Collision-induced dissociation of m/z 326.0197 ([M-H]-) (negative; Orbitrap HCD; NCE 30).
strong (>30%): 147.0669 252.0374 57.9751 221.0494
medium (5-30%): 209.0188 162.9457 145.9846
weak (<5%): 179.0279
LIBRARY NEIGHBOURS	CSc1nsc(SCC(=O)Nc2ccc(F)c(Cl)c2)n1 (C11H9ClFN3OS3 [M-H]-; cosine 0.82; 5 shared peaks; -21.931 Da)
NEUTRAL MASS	327.0282
FORMULA	C11H13N5OS3
FRAGMENTS	252.0374 C9H10N5S2-; 179.0279 C8H7N2OS-; 145.9846 C3H4N3S2-; 57.9751 CNS-
SMILES	CSc1nnc(NC(=O)CSc2nc(C)cc(C)n2)s1
